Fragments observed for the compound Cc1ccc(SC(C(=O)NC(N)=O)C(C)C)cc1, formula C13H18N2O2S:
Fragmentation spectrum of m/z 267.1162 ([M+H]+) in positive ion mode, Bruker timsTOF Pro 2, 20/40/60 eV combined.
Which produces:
# TALL [above 30% of base peak]
123.0270 [C7H7S+]	179.0896 [C11H15S+]
# MEDIUM [5-30%]
77.0393 [C6H5+]	79.0545 [C6H7+]	87.0265 [C4H7S+]	137.0426 [C8H9S+]	177.0740 [C11H13S+]
# SHORT [below 5%]
91.0538 [C7H7+]
